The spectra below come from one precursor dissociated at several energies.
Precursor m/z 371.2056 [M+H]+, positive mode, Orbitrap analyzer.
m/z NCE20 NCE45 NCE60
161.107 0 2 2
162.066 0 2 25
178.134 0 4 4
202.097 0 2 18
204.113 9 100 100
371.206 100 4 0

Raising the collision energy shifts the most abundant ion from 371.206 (C18H26F3N4O+) to 204.113 (C11H14N3O+).
What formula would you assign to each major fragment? 204.113 C11H14N3O+, 202.097 C11H12N3O+, 162.066 C8H8N3O+. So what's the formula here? C18H25F3N4O. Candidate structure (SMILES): O=C(NCc1ccnc(N2CCCC2)c1)NC1CCC(C(F)(F)F)CC1.
